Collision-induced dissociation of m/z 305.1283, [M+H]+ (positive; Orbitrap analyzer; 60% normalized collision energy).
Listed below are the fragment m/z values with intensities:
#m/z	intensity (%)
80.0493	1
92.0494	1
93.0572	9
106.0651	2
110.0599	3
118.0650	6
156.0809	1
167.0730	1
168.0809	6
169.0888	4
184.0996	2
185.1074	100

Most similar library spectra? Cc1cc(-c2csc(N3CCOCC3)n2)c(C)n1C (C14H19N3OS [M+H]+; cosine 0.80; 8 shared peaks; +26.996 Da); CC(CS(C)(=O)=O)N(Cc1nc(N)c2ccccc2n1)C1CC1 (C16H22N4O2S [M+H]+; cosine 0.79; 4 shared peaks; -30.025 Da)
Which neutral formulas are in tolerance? C19H16N2O2 (-0.5 ppm), C9H22F2N4OS2 (+2.3 ppm), C13H22Cl2N4 (-3.7 ppm), C7H19F2N6O3P (-4.6 ppm); 21 CHNOPSFCl formulas within 5 ppm
Empirical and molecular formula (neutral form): C19H16N2O2
Fragment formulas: 185.1074 C12H13N2+; 169.0888 C12H11N+; 168.0809 C12H10N+; 118.0650 C8H8N+; 93.0572 C6H7N+
Substructure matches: amide, phenol, benzene ring, pyridine
Resolved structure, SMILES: O=C(Nc1ccc(Cc2ccncc2)cc1)c1ccccc1O
